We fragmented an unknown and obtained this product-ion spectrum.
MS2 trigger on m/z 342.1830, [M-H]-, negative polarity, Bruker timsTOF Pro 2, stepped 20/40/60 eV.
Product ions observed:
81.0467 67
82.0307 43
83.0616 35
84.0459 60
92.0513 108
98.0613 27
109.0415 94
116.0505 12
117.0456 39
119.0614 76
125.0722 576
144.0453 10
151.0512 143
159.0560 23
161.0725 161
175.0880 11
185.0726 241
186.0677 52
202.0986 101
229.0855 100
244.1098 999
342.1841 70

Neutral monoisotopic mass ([M-H]-): 342.1830 + 1.0073 = 343.1903 Da
Formula: C19H25N3O3, +2.0 ppm, RDBE 9 (one of 40 candidates at 10 ppm).
Main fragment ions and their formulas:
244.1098 C13H14N3O2-, loss of C6H10O
202.0986 C11H12N3O-, loss of C8H12O2
185.0726 C11H9N2O-, loss of C8H15NO2
161.0725 C9H9N2O-, loss of C10H15NO2
151.0512 C7H7N2O2-, loss of C12H17NO
Here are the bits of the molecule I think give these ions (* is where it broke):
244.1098 *CC(=O)NCc1cc(=O)n(-c2ccccc2)n1C
202.0986 *NCc1cc(=O)n(-c2ccccc2)n1C
185.0726 *Cc1cc(=O)n(-c2ccccc2)n1C
161.0725 *c1cc(=O)n(-c2ccccc2)n1*
Taken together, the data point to Cn1c(CNC(=O)CC2(O)CCCCC2)cc(=O)n1-c1ccccc1 (C19H25N3O3).
